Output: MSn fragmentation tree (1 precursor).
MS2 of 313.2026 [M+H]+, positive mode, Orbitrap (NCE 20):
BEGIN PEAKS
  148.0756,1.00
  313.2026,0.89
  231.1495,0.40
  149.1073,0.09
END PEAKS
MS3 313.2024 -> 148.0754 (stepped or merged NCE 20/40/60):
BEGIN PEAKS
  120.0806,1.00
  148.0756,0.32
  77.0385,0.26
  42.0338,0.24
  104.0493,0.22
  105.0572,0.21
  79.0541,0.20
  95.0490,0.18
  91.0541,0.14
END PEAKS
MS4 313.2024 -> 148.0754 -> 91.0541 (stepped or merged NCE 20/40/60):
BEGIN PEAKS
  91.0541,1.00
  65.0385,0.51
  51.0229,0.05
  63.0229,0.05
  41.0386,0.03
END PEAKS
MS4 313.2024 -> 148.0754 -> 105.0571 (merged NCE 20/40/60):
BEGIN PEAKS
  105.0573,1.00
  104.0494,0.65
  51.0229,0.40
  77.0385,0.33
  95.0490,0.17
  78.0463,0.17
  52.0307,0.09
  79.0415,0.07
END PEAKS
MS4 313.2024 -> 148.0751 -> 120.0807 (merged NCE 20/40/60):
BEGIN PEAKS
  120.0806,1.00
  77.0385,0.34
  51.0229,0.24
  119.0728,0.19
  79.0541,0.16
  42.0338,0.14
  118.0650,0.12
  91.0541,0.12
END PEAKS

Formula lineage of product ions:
C18H25N4O+ -(C9H15N3)-> C9H10NO+ -(C2H3NO)-> C7H7+
C18H25N4O+ -(C9H15N3)-> C9H10NO+ -(C2H3O)-> C7H7N+
C18H25N4O+ -(C9H15N3)-> C9H10NO+ -(CO)-> C8H10N+
Question: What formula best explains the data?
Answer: C18H24N4O
Question: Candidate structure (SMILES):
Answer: N1(C(=O)c2cccc(N(C)C)c2)CCCCC1c1ccnn1C
